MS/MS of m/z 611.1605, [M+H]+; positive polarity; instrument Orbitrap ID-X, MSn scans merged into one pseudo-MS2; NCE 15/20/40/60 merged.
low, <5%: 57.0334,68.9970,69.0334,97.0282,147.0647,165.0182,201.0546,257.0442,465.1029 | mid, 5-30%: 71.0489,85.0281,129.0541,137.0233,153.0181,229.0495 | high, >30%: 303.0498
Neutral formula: C27H30O16. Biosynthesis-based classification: Shikimates and Phenylpropanoids; Flavonoids; Flavonols. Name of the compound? RUTIN. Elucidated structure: CC1OC(OCC2OC(Oc3c(-c4ccc(O)c(O)c4)oc4cc(O)cc(O)c4c3=O)C(O)C(O)C2O)C(O)C(O)C1O. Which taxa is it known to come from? Hypericum perforatum, Styphnolobium japonicum, Vitis vinifera and others.
